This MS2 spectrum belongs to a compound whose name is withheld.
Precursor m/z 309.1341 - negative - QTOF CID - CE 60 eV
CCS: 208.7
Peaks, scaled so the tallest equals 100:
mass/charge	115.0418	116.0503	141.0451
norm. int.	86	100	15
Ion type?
[M-H]-
Best-fit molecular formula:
C17H18N4O2
Functional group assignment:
amide; benzene ring; indole; pyrazole
Identity:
N-{1-[(oxolan-2-yl)methyl]-1H-pyrazol-4-yl}-1H-indole-5-carboxamide
Top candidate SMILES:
O=C(Nc1cnn(CC2CCCO2)c1)c1ccc2[nH]ccc2c1
